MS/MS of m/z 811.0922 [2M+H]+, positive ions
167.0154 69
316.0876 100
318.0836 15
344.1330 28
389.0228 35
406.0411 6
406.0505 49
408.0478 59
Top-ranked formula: C17H15ClF3NO3S. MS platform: Bruker timsTOF Pro 2. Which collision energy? 40 eV. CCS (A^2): 252.7.
